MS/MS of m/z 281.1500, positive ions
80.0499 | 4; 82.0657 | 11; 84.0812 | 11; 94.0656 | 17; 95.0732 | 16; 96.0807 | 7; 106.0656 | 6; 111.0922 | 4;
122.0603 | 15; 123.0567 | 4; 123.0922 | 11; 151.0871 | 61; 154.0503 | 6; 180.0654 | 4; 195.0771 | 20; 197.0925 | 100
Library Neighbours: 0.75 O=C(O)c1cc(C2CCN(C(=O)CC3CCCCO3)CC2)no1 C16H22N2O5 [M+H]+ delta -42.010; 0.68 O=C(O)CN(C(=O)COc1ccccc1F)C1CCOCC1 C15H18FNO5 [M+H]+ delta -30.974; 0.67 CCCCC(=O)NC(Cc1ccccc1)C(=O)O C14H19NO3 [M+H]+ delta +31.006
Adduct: [M+H]+
Formula: C14H20N2O4
Diagnostic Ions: 84.0812 = tetrahydropyridinium (piperidine type)
Smiles: CCCCC(=O)N1CCC(c2cc(C(=O)O)on2)CC1
Instrument: Bruker timsTOF Pro 2
Collision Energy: 40 eV
Ccs: 170.5
